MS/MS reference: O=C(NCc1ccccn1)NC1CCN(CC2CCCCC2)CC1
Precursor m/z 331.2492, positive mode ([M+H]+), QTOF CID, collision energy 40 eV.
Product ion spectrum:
223.181 / 100.0 <C13H23N2O+>, 92.050 / 26.5 <C6H6N+>, 109.077 / 21.6 <C6H9N2+>, 135.056 / 21.3 <C7H7N2O+>, 127.087 / 19.3 <C6H11N2O+>, 180.175 / 12.8 <C12H22N+>, 97.102 / 11.5 <C7H13+>, 84.081 / 9.3 <C5H10N+>, 98.097 / 5.6 <C6H12N+>
CCS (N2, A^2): 184.9
